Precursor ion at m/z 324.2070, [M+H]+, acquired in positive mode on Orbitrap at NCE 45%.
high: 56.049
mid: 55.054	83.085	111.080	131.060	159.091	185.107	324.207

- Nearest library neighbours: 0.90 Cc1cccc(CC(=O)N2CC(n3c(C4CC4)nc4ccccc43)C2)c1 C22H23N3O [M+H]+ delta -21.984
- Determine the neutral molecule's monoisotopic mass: 323.1998
- Possible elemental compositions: C20H25N3O (-0.1 ppm), C10H23F2N9O (+1.1 ppm), C12H29N5O3S (+1.9 ppm); 7 CHNOPSFCl formulas within 5 ppm
- From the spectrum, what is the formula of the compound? C20H25N3O
- Top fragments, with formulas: 159.091 C10H11N2+; 83.085 C6H11+; 56.049 C3H6N+
- Degree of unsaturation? 10
- Proposed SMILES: O=C(CC1CCCC1)N1CC(n2c(C3CC3)nc3ccccc32)C1
